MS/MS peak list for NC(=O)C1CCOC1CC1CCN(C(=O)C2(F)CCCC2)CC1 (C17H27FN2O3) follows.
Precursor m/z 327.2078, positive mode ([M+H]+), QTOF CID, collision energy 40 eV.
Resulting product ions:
# above 30% of base peak
95.0498	213.1604 [C11H21N2O2+]	279.2073
# 5-30%
67.0545 [C5H7+]	82.0654 [C5H8N+]	93.0702 [C7H9+]	107.0858 [C8H11+]	110.0969 [C7H12N+]	161.0964 [C11H13O+]	166.1236	178.1233	194.1180 [C11H16NO2+]	195.1497 [C11H19N2O+]	196.1337 [C11H18NO2+]	211.1448	221.1289 [C12H17N2O2+]
# below 5%
69.0336 [C4H5O+]	105.0702 [C8H9+]	108.0814	307.2004 [C17H27N2O3+]
